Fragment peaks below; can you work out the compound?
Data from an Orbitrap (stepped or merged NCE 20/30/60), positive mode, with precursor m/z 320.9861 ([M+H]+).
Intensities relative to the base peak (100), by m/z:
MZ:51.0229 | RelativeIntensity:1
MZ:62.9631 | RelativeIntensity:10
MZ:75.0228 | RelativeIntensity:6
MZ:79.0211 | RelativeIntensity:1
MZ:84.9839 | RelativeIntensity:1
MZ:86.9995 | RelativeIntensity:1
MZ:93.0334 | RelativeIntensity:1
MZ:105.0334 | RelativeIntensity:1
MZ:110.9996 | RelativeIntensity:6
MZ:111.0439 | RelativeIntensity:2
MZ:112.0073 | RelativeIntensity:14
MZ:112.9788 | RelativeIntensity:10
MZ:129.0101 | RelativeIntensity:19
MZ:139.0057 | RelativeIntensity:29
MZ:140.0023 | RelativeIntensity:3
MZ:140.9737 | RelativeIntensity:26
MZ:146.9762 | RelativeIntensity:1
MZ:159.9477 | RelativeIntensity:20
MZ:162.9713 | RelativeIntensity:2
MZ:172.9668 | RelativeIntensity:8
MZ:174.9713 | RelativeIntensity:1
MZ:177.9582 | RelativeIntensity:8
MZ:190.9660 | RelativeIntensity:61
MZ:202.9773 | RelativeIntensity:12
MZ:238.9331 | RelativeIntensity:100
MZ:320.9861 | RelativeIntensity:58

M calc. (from [M+H]+): 320.9861 - 1.0073 = 319.9788 Da
The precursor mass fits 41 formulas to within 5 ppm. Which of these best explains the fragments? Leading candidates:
C10H10ClN2O4PS +0.3 ppm, 100%
C11H10Cl2N2O3S -0.3 ppm, 100%
C7H11ClFN2O5PS -3.3 ppm, 100%
C8H11Cl2FN2O4S -3.9 ppm, 76%
Coverage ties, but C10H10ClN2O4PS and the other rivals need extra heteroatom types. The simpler C11H10Cl2N2O3S is right (-0.3 ppm; RDBE 7).
Explained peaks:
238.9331 C7H5Cl2O3S+, loss of C4H6N2
159.9477 C6H2Cl2O+, loss of C5H9N2O2S
112.0073 C6H5Cl+, loss of C5H6ClN2O3S
110.9996 C6H4Cl+, loss of C5H7ClN2O3S
Bond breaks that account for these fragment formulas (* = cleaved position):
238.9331 *S(=O)(=O)c1ccc(Cl)c(Cl)c1OC
159.9477 *Oc1c(*)ccc(Cl)c1Cl
Everything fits c1(OC)c(S(=O)(=O)n2cnc(C)c2)ccc(Cl)c1Cl, a C11H10Cl2N2O3S molecule.
